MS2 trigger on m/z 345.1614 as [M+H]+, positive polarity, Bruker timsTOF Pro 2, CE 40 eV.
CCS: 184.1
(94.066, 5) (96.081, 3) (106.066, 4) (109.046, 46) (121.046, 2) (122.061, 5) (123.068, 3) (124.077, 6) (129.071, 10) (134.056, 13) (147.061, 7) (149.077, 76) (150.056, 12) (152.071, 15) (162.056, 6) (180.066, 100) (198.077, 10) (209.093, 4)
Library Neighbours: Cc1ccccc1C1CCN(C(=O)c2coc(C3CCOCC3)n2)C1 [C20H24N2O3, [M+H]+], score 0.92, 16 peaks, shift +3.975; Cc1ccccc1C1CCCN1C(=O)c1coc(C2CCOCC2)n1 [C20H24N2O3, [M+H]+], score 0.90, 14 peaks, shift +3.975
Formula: C19H21FN2O3
Precursor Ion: C19H22FN2O3+
Diagnostic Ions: 109.046 = fluorobenzyl
Groups: amide, benzene ring, pyrrolidine, aryl fluoride
Smiles: c1(C(=O)N2CCCC2c2cccc(F)c2)coc(C2CCOCC2)n1
